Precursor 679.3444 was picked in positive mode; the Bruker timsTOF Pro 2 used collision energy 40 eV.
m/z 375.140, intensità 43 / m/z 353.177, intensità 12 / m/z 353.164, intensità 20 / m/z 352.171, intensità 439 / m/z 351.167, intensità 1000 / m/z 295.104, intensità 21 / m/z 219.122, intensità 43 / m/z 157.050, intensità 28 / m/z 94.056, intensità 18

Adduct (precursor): [2M+Na]+
Calc. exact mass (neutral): 328.1787
Formula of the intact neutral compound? C19H24N2O3
